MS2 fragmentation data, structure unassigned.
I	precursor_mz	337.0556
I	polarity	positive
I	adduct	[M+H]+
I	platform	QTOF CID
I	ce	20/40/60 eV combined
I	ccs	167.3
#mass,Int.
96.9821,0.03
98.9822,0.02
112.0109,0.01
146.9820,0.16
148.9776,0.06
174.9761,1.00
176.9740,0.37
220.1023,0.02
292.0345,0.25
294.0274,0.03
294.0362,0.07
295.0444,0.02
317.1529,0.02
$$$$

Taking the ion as [M+H]+, the neutral mass is 337.0556 - 1.0073 = 336.0483 Da.
Elemental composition C16H11ClF2N2O2 (+1.8 ppm, RDBE 11), picked from 113 formulas within 10 ppm.
Fragment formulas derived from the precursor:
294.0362 C14H9ClF2N2O+, loss of C2H3O
292.0345 C15H9ClF2NO+, loss of formamide (or NH3 + CO) (CH3NO)
174.9761 C7H2ClF2O+, loss of C9H10N2O
146.9820 C6H2ClF2+, loss of C10H10N2O2
Cleavage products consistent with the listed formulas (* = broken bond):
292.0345 *C1Cc2ccccc2N1C(=O)c1ccc(F)c(Cl)c1F
174.9761 *C(=O)c1ccc(F)c(Cl)c1F
146.9820 *c1ccc(F)c(Cl)c1F
Hence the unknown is NC(=O)C1Cc2ccccc2N1C(=O)c1ccc(F)c(Cl)c1F, corresponding to C16H11ClF2N2O2.
